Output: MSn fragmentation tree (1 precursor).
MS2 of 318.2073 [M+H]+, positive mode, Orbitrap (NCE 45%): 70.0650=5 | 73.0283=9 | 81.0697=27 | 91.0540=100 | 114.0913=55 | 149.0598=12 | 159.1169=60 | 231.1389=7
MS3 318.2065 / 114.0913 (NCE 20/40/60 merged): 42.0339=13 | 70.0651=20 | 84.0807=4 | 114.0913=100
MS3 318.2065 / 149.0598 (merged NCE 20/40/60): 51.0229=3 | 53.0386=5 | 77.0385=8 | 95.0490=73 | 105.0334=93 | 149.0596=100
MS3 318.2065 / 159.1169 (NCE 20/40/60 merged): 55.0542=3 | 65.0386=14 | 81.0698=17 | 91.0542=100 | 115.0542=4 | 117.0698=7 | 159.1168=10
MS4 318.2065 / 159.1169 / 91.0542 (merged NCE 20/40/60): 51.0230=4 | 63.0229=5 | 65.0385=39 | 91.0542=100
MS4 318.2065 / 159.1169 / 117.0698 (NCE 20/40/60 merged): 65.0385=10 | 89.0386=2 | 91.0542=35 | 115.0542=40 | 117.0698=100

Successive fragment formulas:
C19H28NO3+, minus C13H16O2 gives C6H12NO+
C19H28NO3+, minus C10H19NO gives C9H9O2+
C19H28NO3+, minus C7H13NO3 gives C12H15+, minus C5H8 gives C7H7+
C19H28NO3+, minus C7H13NO3 gives C12H15+, minus C3H6 gives C9H9+
FORMULA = C19H27NO3
SMILES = c1ccccc1C1(C(=O)OCCN2CCOCC2)CCCCC1
